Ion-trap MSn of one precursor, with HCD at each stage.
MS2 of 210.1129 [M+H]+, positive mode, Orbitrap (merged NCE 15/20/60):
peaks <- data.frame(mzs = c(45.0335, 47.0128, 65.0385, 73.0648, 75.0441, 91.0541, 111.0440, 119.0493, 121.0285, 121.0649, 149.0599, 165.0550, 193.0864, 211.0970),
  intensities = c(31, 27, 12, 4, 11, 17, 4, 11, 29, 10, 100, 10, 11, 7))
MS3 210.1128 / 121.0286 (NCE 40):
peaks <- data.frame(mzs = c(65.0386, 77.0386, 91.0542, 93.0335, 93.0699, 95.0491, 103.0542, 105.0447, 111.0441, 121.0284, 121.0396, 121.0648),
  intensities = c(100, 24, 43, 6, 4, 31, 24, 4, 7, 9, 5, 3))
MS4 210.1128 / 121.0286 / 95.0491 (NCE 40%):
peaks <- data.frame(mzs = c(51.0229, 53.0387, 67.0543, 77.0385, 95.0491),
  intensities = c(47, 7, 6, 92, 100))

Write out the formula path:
C11H16NO3+, minus C4H11NO gives C7H5O2+
Which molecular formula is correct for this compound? C11H15NO3. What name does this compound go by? Etosalamide. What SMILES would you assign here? C(N)(=O)c1ccccc1OCCOCC.
